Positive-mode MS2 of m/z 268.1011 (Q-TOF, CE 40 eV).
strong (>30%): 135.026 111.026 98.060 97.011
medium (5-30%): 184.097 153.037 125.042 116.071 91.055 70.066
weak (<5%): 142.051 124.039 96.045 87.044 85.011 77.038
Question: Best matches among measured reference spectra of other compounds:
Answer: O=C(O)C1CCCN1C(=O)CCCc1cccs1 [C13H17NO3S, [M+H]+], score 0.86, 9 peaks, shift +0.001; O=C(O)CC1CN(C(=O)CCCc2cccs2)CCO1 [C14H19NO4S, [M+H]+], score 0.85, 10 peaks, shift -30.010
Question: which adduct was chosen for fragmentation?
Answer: [M+H]+
Question: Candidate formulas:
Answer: C8H12F3N5O2 (-1.8 ppm), C13H17NO3S (+3.4 ppm), C10H16ClF2N3O (-4.4 ppm), C8H18ClN5OS (+6.6 ppm); 17 CHNOPSFCl formulas within 10 ppm
Question: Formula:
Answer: C13H17NO3S
Question: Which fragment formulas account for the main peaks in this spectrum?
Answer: 135.026 C8H7S+, 98.060 C5H8NO+, 97.011 C5H5S+
Question: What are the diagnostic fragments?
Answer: 70.066 = pyrrolinium (proline/pyrrolidine immonium)
Question: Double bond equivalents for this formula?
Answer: 6
Question: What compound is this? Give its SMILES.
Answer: C(=O)(CCCc1cccs1)N1CCC(C(=O)O)C1
Question: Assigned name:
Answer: 1-[4-(thiophen-2-yl)butanoyl]pyrrolidine-3-carboxylic acid
